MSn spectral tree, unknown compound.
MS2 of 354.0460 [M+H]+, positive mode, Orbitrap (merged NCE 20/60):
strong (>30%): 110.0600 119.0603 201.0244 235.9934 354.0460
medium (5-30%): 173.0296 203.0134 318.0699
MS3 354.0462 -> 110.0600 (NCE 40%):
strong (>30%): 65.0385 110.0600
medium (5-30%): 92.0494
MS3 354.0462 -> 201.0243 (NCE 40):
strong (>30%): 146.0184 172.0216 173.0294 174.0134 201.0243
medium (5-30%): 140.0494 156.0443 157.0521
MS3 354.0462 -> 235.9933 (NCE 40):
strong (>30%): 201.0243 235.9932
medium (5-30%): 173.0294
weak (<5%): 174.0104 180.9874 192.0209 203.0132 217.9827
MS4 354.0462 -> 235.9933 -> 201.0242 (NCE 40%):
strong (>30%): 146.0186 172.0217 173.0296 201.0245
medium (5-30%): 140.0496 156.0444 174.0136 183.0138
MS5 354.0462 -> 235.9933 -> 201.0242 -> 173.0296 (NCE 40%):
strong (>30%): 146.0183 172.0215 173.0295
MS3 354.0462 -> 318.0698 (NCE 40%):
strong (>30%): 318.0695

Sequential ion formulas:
C18H13ClN3OS+ -(ClH)-> C18H12N3OS+
1. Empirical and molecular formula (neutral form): C18H12ClN3OS
2. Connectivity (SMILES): Cc1ccnc(-c2nc3scc(-c4ccccc4Cl)c3c(=O)[nH]2)c1
